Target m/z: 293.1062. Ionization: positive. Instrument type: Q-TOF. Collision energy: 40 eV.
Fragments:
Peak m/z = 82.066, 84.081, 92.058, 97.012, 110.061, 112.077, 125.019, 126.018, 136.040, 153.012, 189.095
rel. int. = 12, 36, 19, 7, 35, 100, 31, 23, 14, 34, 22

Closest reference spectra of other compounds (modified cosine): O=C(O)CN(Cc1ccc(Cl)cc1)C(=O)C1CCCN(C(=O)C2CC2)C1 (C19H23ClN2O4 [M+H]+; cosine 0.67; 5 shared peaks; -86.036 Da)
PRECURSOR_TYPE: [M+H-H2O]+
Mass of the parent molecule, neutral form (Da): 310.1084
Formula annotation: C15H19ClN2O3
Formula, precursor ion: C15H18ClN2O2+
Which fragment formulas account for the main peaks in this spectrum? 153.012 C8H6ClO+; 112.077 C6H10NO+; 110.061 C6H8NO+; 84.081 C5H10N+; 82.066 C5H8N+
What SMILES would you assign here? Cc1c(Cl)cccc1C(=O)N1CCCC(O)(CC(N)=O)C1
Known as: 2-[1-(3-chloro-2-methylbenzoyl)-3-hydroxypiperidin-3-yl]acetamide
